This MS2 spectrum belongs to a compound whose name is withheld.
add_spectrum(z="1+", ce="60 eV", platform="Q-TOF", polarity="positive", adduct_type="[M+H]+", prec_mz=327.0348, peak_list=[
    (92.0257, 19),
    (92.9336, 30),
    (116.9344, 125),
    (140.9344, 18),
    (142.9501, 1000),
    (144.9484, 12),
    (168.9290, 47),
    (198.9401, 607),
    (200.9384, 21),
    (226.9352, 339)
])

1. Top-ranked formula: C13H15BrN2O3
2. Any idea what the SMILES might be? c1(Br)cc(C(=O)N2CCC(CN)C2)cc2c1OCO2
